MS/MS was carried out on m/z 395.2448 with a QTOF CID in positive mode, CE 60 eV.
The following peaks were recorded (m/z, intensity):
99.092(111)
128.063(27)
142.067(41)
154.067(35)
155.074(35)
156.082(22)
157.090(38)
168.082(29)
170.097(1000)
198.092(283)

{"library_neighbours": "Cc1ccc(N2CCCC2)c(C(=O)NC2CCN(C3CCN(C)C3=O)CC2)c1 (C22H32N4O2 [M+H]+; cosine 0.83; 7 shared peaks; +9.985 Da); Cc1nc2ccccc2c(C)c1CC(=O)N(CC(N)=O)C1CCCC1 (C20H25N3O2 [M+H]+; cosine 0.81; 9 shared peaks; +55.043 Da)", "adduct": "[M+H]+", "neutral_mass": "394.2369", "candidate_formulas": "C23H30N4O2 (+1.6 ppm), C18H36FN2O4P (-5.5 ppm), C20H31F5N2 (-8.2 ppm), C13H34N10S2 (-8.6 ppm); 45 CHNOPSFCl formulas within 10 ppm", "formula": "C23H30N4O2", "precursor_ion": "C23H31N4O2+", "smiles": "Cc1nc2ccccc2c(C)c1CC(=O)N1CCN(CC(=O)N2CCCC2)CC1"}
